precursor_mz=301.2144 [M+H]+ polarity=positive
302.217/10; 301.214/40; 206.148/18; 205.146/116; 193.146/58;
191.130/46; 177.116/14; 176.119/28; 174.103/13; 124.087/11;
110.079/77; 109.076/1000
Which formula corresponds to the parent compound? C16H24N6
Any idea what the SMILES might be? Cc1c(CN2CCCC2c2ccc(N(C)C)nn2)cnn1C
Which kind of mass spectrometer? Bruker timsTOF Pro 2
Which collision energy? stepped 20/40/60 eV
CCS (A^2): 171.8
